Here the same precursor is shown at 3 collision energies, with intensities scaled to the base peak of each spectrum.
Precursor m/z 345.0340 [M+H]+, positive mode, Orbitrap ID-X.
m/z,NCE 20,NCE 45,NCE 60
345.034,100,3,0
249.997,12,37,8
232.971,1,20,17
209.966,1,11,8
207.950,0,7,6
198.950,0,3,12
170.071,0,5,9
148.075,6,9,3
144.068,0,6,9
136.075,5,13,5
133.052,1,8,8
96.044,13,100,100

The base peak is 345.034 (C15H14BrN4O+) when the collision energy is low and 96.044 (C5H6NO+) when it is high.
Q: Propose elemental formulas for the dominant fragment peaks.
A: 249.997 C10H9BrN3+; 232.971 C10H6BrN2+; 209.966 C7H5BrN3+; 136.075 C8H10NO+; 96.044 C5H6NO+
Q: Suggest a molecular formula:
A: C15H13BrN4O
Q: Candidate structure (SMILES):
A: c1ncccc1OCC1CN(c2ncc(Br)cc2C#N)C1
